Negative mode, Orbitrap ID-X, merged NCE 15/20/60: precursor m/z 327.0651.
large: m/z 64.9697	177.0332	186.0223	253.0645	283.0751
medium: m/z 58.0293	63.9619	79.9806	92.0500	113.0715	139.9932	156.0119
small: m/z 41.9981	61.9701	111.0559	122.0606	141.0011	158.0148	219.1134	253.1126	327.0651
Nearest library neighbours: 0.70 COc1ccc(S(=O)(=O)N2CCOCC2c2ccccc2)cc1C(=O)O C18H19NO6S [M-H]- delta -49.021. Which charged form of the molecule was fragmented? [M-H]-. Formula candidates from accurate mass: C11H18FO8P (+0.1 ppm), C13H16N2O6S (-1.6 ppm), C9H12F4N6OS (-1.7 ppm), C13H13F5O4 (-3.1 ppm), C17H8N6O2 (+4.6 ppm); 43 CHNOPSFCl formulas within 5 ppm. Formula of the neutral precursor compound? C13H16N2O6S. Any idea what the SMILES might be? COc1ccc(S(=O)(=O)NC2CC(=O)N(C)C2)cc1C(=O)O. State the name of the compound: 2-methoxy-5-[(1-methyl-5-oxopyrrolidin-3-yl)sulfamoyl]benzoic acid.
